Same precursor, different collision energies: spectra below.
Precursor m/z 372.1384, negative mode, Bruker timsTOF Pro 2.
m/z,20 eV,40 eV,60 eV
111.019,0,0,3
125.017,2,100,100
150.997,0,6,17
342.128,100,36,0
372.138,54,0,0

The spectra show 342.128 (C18H20N3O2S-) as the strongest signal at low energy, with 125.017 (C5H5N2S-) taking its place at high energy.
Adduct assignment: [M-H]-
Which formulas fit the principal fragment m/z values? 342.128 C18H20N3O2S-; 150.997 C6H3N2OS-; 125.017 C5H5N2S-
Formula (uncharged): C19H23N3O3S
Top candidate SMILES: O=C(CC1CN(Cc2ccccc2)CCO1)Nc1nc2c(s1)COCC2
Chemical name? 2-(4-benzylmorpholin-2-yl)-N-{4H,6H,7H-pyrano[4,3-d][1,3]thiazol-2-yl}acetamide
